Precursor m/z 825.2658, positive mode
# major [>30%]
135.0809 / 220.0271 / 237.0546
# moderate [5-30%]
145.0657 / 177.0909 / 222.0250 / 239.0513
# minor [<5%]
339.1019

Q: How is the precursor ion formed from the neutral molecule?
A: [2M+H]+
Q: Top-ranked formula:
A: C21H21ClN4O3
Q: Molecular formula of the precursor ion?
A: C42H43Cl2N8O6+
Q: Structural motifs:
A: ester; amide; methoxy; benzene ring; aryl chloride
Q: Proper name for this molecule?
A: methyl 3-{[1-(4-chlorophenyl)-5-methyl-1H-1,2,4-triazol-3-yl]formamido}-3-(4-methylphenyl)propanoate
Q: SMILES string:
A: COC(=O)CC(NC(=O)c1nc(C)n(-c2ccc(Cl)cc2)n1)c1ccc(C)cc1
Q: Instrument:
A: Bruker timsTOF Pro 2
Q: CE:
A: 60 eV
Q: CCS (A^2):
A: 282.2
